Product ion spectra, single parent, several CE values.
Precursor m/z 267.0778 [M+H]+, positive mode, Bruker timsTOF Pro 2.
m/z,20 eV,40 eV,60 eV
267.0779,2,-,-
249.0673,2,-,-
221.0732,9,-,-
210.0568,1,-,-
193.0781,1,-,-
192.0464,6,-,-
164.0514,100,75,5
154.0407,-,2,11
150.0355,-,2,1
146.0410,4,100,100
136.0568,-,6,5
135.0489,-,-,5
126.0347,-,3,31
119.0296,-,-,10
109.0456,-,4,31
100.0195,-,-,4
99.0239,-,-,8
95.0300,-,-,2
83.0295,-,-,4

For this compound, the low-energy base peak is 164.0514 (C9H7FNO+) and the high-energy base peak is 146.0410 (C9H5FN+).
fragments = 164.0514 C9H7FNO+, 146.0410 C9H5FN+, 109.0456 C7H6F+
formula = C12H11FN2O4
smiles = C(NC(=O)C1CC(=O)Nc2cc(F)ccc21)C(=O)O
